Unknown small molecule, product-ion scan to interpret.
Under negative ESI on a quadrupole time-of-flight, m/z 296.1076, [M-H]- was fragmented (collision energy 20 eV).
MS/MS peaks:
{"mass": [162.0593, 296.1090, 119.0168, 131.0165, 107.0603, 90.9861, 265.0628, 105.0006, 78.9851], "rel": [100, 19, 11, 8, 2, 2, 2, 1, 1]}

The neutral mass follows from [M-H]- as 296.1076 + 1.0073 = 297.1149 Da.
Taking C13H19N3O3S from the 33 candidates at 10 ppm (+0.6 ppm error, RDBE 6).
Diagnostic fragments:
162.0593 C6H12NO2S-, loss of C7H6N2O
131.0165 C5H7O2S-, loss of C8H11N3O
119.0168 C4H7O2S-, loss of C9H11N3O
The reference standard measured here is 2-(4-methyl-1,1-dioxo-1lambda6-thiomorpholin-3-yl)-N-(2-methylpyridin-3-yl)acetamide, C13H19N3O3S, c1cnc(C)c(NC(=O)CC2CS(=O)(=O)CCN2C)c1.
